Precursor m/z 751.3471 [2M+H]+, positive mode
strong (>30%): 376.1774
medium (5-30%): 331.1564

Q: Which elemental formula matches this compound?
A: C21H21N5O2
Q: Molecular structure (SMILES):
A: NC(=O)CN1CCc2ccc(NC(=O)c3ccn(-c4ccccc4)n3)cc2C1
Q: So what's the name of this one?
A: N-[2-(carbamoylmethyl)-1,2,3,4-tetrahydroisoquinolin-7-yl]-1-phenyl-1H-pyrazole-3-carboxamide
Q: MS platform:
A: Bruker timsTOF Pro 2
Q: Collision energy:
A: 40 eV
Q: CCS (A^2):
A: 270.4
